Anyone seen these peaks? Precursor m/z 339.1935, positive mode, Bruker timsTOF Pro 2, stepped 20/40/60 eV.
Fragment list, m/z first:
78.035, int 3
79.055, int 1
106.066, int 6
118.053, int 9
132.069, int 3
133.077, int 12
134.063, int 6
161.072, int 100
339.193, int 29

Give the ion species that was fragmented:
[M+H]+
Elemental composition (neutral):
C18H22N6O
What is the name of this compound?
N-cyclopropyl-5-[4-(pyridazin-3-yl)-1,4-diazepane-1-carbonyl]pyridin-2-amine
Structural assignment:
O=C(c1ccc(NC2CC2)nc1)N1CCCN(c2cccnn2)CC1
